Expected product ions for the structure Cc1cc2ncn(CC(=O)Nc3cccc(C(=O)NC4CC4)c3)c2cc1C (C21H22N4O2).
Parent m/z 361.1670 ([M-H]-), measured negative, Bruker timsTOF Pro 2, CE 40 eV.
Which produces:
m/e: 145.0773, 201.0674, 118.0302, 185.0723, 157.0772, 159.0925, 175.0879, 130.0651, 174.0551, 361.1677, 148.0743, 92.0491
Int.: 100, 79, 64, 61, 42, 36, 20, 18, 10, 9, 3, 2
assignment: C9H9N2-, C11H9N2O2-, C7H4NO-, C11H9N2O-, C10H9N2-, C10H11N2-, C10H11N2O-, C9H8N-, C10H8NO2-, C21H21N4O2-, -, C6H6N-
CCS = 199.9
